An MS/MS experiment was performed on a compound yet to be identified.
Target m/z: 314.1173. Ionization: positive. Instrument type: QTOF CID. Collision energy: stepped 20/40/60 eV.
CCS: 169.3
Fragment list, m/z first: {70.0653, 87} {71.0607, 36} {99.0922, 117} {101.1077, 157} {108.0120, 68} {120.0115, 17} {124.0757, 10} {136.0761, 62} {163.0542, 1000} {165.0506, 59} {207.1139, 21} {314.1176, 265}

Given [M+H]+, one obtains M = 314.1173 - 1.0073 = 313.1100 Da.
47 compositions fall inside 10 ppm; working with C13H19N3O4S (+1.3 ppm; RDBE 6).
Assigned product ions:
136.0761 C8H10NO+, loss of C5H10N2O3S
108.0120 C2H6NO2S+, loss of C11H14N2O2
101.1077 C5H13N2+, loss of C8H7NO4S
99.0922 C5H11N2+, loss of C8H9NO4S
71.0607 C3H7N2+, loss of C10H13NO4S
70.0653 C4H8N+, loss of C9H12N2O4S
Record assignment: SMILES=COc1ccc(NC(=O)CN2CCCN(C)S2(=O)=O)cc1; formula=C13H19N3O4S
